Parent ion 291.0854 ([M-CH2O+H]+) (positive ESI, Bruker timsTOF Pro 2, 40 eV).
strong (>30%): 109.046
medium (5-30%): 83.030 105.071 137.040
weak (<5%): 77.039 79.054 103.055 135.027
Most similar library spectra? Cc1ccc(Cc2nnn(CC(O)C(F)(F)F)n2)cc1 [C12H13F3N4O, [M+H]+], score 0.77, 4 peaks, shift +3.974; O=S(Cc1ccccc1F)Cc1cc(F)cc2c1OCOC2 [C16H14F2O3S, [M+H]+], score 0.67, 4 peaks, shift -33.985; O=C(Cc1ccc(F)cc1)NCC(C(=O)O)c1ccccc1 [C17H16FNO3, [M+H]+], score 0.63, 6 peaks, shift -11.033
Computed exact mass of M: 320.0882
Possible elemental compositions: C9H19ClF2N4O2S (+0.5 ppm), C17H17FO3S (+1.4 ppm), C10H17F4N2O3P (-8.1 ppm), C15H16F4OS (+9.0 ppm); 79 CHNOPSFCl formulas within 10 ppm
What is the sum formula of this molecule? C17H17FO3S
Formula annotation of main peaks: 137.040 C8H6FO+; 109.046 C7H6F+; 83.030 C5H4F+; 79.054 C6H7+
Substructure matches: benzene ring; aryl fluoride
Deduced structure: O=S(CCc1ccccc1)Cc1cc(F)cc2c1OCOC2
